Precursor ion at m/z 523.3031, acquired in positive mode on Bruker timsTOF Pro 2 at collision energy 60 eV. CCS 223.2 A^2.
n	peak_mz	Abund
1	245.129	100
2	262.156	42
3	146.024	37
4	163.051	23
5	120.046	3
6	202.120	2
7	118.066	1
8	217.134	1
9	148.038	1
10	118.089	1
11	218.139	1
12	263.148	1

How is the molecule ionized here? [2M+H]+. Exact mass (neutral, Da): 261.1477. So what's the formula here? C14H19N3O2. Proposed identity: [3-(3-methylpiperidine-1-carbonyl)phenyl]urea. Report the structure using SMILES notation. CC1CCCN(C(=O)c2cccc(NC(N)=O)c2)C1.
